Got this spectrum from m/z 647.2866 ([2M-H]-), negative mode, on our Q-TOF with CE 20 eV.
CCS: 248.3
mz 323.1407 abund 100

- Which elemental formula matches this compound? C19H20N2O3
